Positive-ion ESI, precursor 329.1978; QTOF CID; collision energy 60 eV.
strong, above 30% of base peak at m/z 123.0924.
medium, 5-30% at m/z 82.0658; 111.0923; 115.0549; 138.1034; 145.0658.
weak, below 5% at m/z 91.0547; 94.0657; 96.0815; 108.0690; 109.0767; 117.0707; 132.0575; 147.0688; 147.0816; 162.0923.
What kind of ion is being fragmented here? [M+H]+. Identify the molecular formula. C18H24N4O2. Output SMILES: COc1cccc2c1CCC2(N)C(=O)NCc1c(C)nn(C)c1C.
